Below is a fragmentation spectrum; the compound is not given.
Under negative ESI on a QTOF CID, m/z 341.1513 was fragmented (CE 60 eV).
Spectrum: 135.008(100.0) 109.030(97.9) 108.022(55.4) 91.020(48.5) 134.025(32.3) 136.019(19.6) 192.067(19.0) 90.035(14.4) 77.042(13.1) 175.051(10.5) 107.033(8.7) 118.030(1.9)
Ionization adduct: [M-H]-
Empirical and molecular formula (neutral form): C19H22N2O4
Identify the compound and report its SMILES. O=C(NCC1CC(O)CN1Cc1ccccc1)c1ccc(O)cc1O
